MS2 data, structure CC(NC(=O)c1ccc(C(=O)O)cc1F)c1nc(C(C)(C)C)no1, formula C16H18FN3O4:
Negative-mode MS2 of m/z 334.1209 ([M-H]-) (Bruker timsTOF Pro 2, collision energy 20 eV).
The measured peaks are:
strong (>30%): 270.1250 290.1316 334.1215
medium (5-30%): 117.0221 187.0511 213.0541
weak (<5%): 185.0599 233.0602
CCS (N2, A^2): 194.3
